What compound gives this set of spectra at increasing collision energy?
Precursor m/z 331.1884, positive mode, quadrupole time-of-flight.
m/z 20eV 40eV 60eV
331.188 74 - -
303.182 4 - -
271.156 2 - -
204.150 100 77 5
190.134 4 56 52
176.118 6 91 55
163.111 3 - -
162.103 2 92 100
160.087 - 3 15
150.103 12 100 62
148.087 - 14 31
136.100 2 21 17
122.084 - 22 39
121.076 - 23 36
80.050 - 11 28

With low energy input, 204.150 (C12H18N3+) is the prominent product ion; with high energy input, 162.103 (C9H12N3+) is.
Q: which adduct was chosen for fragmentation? [M+H]+
Identify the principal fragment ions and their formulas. 204.150 C12H18N3+, 190.134 C11H16N3+, 176.118 C10H14N3+, 162.103 C9H12N3+, 160.087 C9H10N3+, 150.103 C8H12N3+, 148.087 C8H10N3+, 122.084 C7H10N2+
What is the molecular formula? C16H22N6O2
Translate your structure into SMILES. COC(=O)c1cn(C2CCCN(c3nc(C)nc(C)c3C)C2)nn1
